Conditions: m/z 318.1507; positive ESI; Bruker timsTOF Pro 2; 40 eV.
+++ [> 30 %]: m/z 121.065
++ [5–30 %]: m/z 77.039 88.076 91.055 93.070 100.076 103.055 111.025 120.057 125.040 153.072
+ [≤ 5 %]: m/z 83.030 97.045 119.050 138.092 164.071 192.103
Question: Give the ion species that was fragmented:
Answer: [M+H]+
Question: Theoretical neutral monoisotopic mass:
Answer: 317.1427
Question: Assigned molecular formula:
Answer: C18H20FNO3
Question: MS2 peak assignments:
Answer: 153.072 C9H10FO+, 125.040 C7H6FO+, 121.065 C8H9O+, 120.057 C8H8O+, 111.025 C6H4FO+, 103.055 C8H7+, 100.076 C5H10NO+, 93.070 C7H9+
Question: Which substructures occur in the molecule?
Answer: amide, phenol, benzene ring, aryl fluoride
Question: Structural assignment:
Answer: CCC(Oc1ccccc1F)C(=O)NCCc1ccccc1O
